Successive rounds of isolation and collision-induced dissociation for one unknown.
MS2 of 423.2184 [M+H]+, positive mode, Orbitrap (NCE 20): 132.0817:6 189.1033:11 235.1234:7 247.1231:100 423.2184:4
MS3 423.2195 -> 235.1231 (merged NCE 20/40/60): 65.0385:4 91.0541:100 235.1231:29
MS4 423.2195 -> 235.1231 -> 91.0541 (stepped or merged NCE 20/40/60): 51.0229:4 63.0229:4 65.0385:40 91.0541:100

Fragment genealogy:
C24H28FN4O2+ -(C8H13FN2O2)-> C16H15N2+ -(C9H8N2)-> C7H7+
formula: C24H27FN4O2
smiles: O=C(CN1CCC(F)(CO)C1)NCc1cn(Cc2ccccc2)nc1-c1ccccc1
